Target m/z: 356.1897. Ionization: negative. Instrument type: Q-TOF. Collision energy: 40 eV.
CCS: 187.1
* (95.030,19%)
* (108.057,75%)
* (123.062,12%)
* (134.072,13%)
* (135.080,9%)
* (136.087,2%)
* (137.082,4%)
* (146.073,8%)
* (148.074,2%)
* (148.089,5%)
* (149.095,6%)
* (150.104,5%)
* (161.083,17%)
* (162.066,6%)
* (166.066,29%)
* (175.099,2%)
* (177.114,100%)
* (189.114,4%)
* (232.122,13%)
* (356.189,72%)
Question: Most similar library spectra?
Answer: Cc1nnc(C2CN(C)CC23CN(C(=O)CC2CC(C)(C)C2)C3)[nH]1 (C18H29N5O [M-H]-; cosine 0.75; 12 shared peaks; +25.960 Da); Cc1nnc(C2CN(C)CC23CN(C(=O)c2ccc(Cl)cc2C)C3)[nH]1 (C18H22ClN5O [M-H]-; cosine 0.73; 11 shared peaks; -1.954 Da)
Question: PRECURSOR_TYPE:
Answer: [M-H]-
Question: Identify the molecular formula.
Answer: C19H24FN5O
Question: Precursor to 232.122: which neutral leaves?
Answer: C8H9F
Question: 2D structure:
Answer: CCc1ccc(F)cc1C(=O)N1CC2(CN(C)CC2c2nnc(C)[nH]2)C1
